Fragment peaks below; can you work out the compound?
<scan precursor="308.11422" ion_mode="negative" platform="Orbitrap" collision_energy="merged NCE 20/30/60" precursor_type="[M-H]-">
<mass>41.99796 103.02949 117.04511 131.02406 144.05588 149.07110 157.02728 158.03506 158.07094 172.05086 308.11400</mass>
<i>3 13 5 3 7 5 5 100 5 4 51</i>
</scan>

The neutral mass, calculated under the [M-H]- assumption, is 308.11422 + 1.0073 = 309.1215 Da.
Exam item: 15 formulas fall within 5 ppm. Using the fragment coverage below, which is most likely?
C11H16ClN9 -0.7 ppm, 93%
C11H15F4N5O +0.7 ppm, 20%
C16H15N5O2 -3.5 ppm, 100%
C14H14F3N5 +4.4 ppm, 20%
C16H15N5O2 accounts for m/z 41.99796 as CNO-, something the runner-up C11H16ClN9 cannot do.
Fragment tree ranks C16H15N5O2 first (-3.5 ppm, RDBE 12).
Working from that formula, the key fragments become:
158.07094 C9H8N3-, loss of C7H6N2O2
158.03506 C8H4N3O-, loss of C8H10N2O
144.05588 C8H6N3-, loss of C8H8N2O2
117.04511 C7H5N2-, loss of C9H9N3O2
103.02949 C6H3N2-, loss of C10H11N3O2
Matched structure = 6-[4-(2-Methoxypyridin-4-yl)-3-oxopiperazin-1-yl]pyridine-3-carbonitrile, C16H15N5O2, COc1cc(N2CCN(c3ccc(C#N)cn3)CC2=O)ccn1
